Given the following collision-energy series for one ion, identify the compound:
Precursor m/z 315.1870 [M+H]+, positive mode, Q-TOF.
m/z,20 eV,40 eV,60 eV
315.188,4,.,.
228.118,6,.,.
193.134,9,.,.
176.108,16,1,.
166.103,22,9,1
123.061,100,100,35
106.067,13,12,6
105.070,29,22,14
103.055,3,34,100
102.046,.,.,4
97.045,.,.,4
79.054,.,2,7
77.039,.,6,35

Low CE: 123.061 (C8H8F+) most intense. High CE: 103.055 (C8H7+) most intense.
FRAGMENTS	176.108 C11H14NO+, 166.103 C10H13FN+, 123.061 C8H8F+, 105.070 C8H9+, 103.055 C8H7+, 77.039 C6H5+
FORMULA	C19H23FN2O
SMILES	C(C(=O)N(CC)C(C)c1ccc(F)cc1)C(N)c1ccccc1
NAME	3-amino-N-ethyl-N-[1-(4-fluorophenyl)ethyl]-3-phenylpropanamide
